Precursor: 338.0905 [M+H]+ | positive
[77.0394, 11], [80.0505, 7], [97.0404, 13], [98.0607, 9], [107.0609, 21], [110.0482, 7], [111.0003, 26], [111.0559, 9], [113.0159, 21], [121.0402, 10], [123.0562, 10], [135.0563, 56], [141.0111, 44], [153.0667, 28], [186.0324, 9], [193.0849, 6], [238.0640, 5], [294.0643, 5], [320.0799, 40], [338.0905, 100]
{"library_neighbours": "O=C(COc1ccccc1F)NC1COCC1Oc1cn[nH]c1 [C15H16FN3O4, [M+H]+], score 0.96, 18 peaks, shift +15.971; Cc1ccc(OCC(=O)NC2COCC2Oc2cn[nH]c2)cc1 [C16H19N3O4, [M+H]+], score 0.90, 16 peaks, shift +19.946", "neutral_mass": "337.0829", "formula": "C15H16ClN3O4", "neutral_losses": "H2O (water) to 320.0799", "name": "2-(2-chlorophenoxy)-N-[(3S,4S)-4-(1H-pyrazol-4-yloxy)oxolan-3-yl]acetamide", "smiles": "c1ccc(OCC(=O)NC2COCC2Oc2cn[nH]c2)c(Cl)c1", "instrument": "Bruker timsTOF Pro 2", "collision_energy": "stepped 20/40/60 eV", "ccs": "171.2"}
